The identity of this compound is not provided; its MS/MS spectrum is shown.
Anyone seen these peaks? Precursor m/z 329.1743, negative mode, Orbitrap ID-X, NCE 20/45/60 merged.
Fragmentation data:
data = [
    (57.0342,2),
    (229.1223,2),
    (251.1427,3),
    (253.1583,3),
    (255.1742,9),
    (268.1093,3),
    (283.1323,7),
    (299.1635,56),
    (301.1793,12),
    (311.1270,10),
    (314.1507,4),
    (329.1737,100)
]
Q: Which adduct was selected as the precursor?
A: [M-H]-
Q: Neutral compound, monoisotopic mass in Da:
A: 330.1831
Q: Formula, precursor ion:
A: C20H25O4-
Q: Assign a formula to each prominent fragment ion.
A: 314.1507 C19H22O4-, 301.1793 C19H25O3-, 299.1635 C19H23O3-, 283.1323 C18H19O3-, 255.1742 C18H23O-
Q: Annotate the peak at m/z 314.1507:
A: C19H22O4-
Q: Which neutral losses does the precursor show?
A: CH3 (a methyl radical) to 314.1507; CO (carbon monoxide) to 301.1793; CH2O (formaldehyde) to 299.1635
Q: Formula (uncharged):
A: C20H26O4
Q: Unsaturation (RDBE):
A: 8
Q: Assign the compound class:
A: Lipids and lipid-like molecules > Prenol lipids > Terpene lactones
Q: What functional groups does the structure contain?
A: lactone, alcohol, furan
Q: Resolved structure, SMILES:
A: CC1CCC23COC(=O)C2=CC(O)CC3C1(C)CCc1ccoc1
